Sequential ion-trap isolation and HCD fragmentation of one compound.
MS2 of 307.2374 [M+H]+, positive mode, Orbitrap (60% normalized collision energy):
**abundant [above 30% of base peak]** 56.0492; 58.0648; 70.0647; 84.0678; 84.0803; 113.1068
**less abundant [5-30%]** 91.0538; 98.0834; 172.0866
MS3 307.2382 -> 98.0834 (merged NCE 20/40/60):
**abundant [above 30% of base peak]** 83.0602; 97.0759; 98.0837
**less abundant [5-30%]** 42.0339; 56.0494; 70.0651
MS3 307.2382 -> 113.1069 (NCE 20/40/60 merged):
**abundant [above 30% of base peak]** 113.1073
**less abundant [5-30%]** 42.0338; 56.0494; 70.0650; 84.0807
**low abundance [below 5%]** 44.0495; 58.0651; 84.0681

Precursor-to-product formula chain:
C18H31N2O2+ -(C13H21O2)-> C5H10N2+
C18H31N2O2+ -(C12H18O2)-> C6H13N2+
1. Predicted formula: C18H30N2O2
2. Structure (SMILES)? C1CNCCN1CCOCCOc1cc(C)ccc1C(C)C
